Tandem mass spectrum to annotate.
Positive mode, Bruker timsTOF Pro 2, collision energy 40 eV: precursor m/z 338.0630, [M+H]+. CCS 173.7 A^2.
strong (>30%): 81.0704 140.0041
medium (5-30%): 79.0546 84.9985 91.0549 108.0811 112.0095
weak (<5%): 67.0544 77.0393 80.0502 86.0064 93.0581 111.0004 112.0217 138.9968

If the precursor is [M+H]+, then M = 338.0630 - 1.0073 = 337.0557 Da.
formula_candidates=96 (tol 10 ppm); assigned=C14H15N3O3S2; error=+0.7 ppm; rdbe=9
Which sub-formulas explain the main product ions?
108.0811 C7H10N+, loss of C7H6N2O3S2
91.0549 C7H7+, loss of C7H9N3O3S2
81.0704 C6H9+, loss of C8H7N3O3S2
79.0546 C6H7+, loss of C8H9N3O3S2
77.0393 C6H5+, loss of C8H11N3O3S2
The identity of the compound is CS(=O)(=O)c1sccc1-c1noc(C2(C#N)CCCCC2)n1, formula C14H15N3O3S2.
